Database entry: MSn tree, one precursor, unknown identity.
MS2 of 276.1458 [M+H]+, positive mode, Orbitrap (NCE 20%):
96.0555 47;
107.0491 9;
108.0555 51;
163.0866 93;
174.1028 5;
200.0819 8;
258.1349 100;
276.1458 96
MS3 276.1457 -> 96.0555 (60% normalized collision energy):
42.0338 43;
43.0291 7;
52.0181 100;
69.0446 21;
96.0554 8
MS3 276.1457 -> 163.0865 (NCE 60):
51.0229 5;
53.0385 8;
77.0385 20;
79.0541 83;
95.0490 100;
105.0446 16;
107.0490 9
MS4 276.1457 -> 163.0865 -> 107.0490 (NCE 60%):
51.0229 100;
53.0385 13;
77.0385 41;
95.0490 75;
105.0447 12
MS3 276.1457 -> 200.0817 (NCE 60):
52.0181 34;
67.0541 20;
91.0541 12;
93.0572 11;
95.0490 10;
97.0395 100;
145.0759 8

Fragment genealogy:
C13H18N5O2+ -(C9H12N2O2)-> C4H6N3+
C13H18N5O2+ -(C4H7N3O)-> C9H11N2O+ -(C2H4N2)-> C7H7O+
1. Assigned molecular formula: C13H17N5O2
2. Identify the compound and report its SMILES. Cc1noc(C2CC(O)C(CNc3cnccn3)C2)n1
